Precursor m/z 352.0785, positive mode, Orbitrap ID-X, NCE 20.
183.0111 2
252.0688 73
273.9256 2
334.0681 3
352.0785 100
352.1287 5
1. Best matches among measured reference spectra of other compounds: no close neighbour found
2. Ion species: [M+H]+
3. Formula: C15H17N3O3S2
4. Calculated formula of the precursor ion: C15H18N3O3S2+
5. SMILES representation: Cc1ccc(C(=O)Nc2nccs2)cc1S(=O)(=O)N1CCCC1
6. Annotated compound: 4-methyl-3-(1-pyrrolidinylsulfonyl)-N-(1,3-thiazol-2-yl)benzamide
